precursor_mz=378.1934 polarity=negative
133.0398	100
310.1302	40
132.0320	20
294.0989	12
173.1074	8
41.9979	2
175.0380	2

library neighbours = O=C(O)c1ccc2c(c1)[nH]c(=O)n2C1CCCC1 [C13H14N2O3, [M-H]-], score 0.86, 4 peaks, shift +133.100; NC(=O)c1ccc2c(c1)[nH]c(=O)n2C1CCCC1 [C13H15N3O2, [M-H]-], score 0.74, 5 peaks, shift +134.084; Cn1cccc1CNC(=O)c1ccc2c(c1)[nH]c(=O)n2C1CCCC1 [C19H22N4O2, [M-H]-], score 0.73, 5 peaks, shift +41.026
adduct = [M-H]-
formula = C21H25N5O2
fragments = 310.1302 C16H16N5O2-; 294.0989 C15H12N5O2-; 173.1074 C11H13N2-; 133.0398 C7H5N2O-
diagnostic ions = 41.9979 = cyanate
smiles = c1(=O)[nH]c2cc(C(=O)NCc3ccnc(N(C)C)c3)ccc2n1C1CCCC1
name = 1-cyclopentyl-N-{[2-(dimethylamino)pyridin-4-yl]methyl}-2-oxo-2,3-dihydro-1H-1,3-benzodiazole-5-carboxamide
instrument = Orbitrap ID-X
collision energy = NCE 60
